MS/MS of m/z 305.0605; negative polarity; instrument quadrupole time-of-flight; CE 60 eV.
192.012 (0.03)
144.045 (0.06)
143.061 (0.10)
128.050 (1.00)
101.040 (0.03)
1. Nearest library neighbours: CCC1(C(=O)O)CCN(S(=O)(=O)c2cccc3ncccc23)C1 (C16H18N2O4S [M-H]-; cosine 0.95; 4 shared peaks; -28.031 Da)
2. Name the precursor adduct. [M-H]-
3. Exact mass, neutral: 306.0674
4. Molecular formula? C14H14N2O4S
5. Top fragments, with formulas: 192.012 C9H6NO2S-; 128.050 C9H6N-
6. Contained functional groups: carboxylic acid, sulfonamide, benzene ring, pyridine, pyrrolidine
7. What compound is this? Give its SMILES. C1CC(C(=O)O)CN1S(=O)(=O)c1cccc2cnccc12
